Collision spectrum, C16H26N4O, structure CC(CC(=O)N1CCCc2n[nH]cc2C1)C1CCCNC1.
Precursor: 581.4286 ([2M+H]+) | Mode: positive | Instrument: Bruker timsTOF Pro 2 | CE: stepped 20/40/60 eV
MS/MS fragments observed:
121.0751[26]
138.1034[100]
154.1245[134]
291.2181[999]
Collision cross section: 231.3
